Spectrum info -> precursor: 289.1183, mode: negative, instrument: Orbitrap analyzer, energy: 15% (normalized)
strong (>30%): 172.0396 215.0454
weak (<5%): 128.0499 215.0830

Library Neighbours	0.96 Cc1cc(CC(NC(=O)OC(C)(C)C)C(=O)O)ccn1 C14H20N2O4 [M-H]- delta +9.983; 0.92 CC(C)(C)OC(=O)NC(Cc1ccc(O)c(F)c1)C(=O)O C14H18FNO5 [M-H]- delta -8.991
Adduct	[M-H]-
Formula	C15H18N2O4
Smiles	CC(C)(C)OC(=O)NC(Cc1ccc(C#N)cc1)C(=O)O
